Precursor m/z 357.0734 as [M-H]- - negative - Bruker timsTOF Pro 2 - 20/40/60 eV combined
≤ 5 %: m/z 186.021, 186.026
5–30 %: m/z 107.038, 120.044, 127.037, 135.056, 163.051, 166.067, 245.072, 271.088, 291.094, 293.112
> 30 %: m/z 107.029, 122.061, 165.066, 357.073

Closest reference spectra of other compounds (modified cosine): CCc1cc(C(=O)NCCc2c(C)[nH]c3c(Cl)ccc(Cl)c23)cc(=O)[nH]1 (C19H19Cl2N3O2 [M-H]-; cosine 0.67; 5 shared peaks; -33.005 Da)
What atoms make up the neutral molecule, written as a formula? C15H16F2N2O4S
Structure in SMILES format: Cc1cc(F)c(C(=O)N2CC3(C2)C(C(N)=O)CCS3(=O)=O)c(F)c1
